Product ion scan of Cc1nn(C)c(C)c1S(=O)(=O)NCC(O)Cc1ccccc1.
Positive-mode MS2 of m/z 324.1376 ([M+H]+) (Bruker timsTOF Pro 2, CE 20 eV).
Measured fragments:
91.055 / 12
111.092 / 15
117.070 / 18
134.097 / 34
173.039 / 100
175.035 / 5
190.065 / 3
191.049 / 8
202.065 / 9
306.127 / 5
324.138 / 96
Ion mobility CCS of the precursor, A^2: 174.8
